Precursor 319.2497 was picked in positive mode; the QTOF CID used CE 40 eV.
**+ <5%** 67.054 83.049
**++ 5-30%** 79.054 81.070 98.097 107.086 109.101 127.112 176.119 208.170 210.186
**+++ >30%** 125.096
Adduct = [M+H]+
Formula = C18H30N4O
Fragments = 210.186 C13H24NO+, 125.096 C8H13O+, 109.101 C8H13+, 107.086 C8H11+, 81.070 C6H9+
Smiles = CCC1CC(CN2CCC(N(C)c3cccnn3)CC2)CCO1
